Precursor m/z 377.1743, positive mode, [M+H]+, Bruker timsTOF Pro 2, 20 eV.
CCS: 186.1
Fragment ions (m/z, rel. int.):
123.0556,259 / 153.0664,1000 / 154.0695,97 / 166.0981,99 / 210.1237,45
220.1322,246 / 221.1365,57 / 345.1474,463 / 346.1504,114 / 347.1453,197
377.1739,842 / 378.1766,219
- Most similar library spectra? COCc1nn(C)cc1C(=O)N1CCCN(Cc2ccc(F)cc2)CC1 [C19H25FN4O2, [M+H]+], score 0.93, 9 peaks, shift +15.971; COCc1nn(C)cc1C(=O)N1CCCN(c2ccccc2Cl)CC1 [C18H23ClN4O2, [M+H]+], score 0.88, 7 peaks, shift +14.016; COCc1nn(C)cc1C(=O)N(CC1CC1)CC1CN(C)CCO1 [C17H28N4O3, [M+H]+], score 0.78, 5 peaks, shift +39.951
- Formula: C19H25ClN4O2
- Annotated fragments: 345.1474 C18H22ClN4O+, 210.1237 C10H16N3O2+, 166.0981 C8H12N3O+, 153.0664 C7H9N2O2+, 123.0556 C6H7N2O+
- Can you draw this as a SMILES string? C1CN(Cc2ccc(Cl)cc2)CCN(C(=O)c2cn(C)nc2COC)C1
- Which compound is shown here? 1-[(4-chlorophenyl)methyl]-4-[3-(methoxymethyl)-1-methyl-1H-pyrazole-4-carbonyl]-1,4-diazepane
